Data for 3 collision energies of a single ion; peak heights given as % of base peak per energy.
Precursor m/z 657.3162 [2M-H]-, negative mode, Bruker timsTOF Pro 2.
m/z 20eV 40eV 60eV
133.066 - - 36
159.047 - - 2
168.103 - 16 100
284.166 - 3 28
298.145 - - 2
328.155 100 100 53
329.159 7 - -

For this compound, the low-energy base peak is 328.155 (C19H22NO4-) and the high-energy base peak is 168.103 (C9H14NO2-).
Q: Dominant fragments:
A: 328.155 C19H22NO4-, 284.166 C18H22NO2-, 168.103 C9H14NO2-, 133.066 C9H9O-
Q: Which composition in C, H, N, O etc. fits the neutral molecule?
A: C19H23NO4
Q: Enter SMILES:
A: O=C(C1CCOc2ccccc21)N1CC2CCCCC2(C(=O)O)C1
